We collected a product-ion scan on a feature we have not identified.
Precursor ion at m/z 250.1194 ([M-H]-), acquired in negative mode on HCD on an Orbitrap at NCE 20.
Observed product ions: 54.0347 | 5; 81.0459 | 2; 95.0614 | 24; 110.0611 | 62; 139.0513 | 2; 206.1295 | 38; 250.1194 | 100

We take [M-H]-, so the intact neutral weighs 250.1194 + 1.0073 = 251.1267 Da.
We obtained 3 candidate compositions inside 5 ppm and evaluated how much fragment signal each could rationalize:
C10H19F2N3S -0.4 ppm, 23%
C12H17N3O3 -1.3 ppm, 100%
C7H18ClN7O +2.2 ppm, 71%
m/z 206.1295 -> C11H16N3O- (from C12H17N3O3); no match within C7H18ClN7O.
Of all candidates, C12H17N3O3 explains the product ions best (-1.3 ppm, RDBE 6).
Assign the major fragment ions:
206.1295 C11H16N3O-, loss of carbon dioxide (CO2)
110.0611 C6H8NO-, loss of C6H8N2O2
95.0614 C5H7N2-, loss of C7H9NO3
54.0347 C3H4N-, loss of C9H12N2O3
For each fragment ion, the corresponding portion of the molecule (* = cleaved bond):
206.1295 *C1CCCCN1C(=O)c1cc(C)nn1C
95.0614 *c1cc(C)nn1C
So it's Cc1cc(C(=O)N2CCCCC2C(=O)O)n(C)n1, which fits C12H17N3O3.
